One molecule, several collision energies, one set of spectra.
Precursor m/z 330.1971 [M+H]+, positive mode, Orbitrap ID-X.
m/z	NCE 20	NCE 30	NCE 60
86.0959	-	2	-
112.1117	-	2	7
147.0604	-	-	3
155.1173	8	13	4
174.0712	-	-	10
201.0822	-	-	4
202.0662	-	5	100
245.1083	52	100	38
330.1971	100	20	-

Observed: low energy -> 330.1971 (C19H25FN3O+) base peak; high energy -> 202.0662 (C12H9FNO+) base peak.
Q: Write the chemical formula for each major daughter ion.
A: 245.1083 C14H14FN2O+, 202.0662 C12H9FNO+, 155.1173 C8H15N2O+
Q: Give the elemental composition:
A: C19H24FN3O
Q: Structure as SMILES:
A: c1cc(-c2cc(C(=O)NCCN3CCCCC3)n(C)c2)ccc1F
Q: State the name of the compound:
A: 4-(4-FLUOROPHENYL)-1-METHYL-N-[2-(PIPERIDIN-1-YL)ETHYL]-1H-PYRROLE-2-CARBOXAMIDE
